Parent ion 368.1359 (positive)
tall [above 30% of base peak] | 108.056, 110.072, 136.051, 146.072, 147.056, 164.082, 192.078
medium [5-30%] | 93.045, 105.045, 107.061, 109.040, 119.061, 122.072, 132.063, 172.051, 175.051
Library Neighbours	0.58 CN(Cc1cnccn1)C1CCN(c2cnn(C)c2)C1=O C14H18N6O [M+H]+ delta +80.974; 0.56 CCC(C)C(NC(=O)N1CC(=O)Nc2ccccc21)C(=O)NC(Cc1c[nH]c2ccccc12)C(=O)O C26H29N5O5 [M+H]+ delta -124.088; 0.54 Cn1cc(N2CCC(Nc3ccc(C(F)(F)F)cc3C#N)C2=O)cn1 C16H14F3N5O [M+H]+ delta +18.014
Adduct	[M+H]+
Neutral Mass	367.1281
Formula	C18H17N5O4
Smiles	O=C(CCc1nc(-c2ccoc2)no1)Nc1ccc(NC(=O)C2CC2)nc1
Instrument	Bruker timsTOF Pro 2
Collision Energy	60 eV
Ccs	191.6
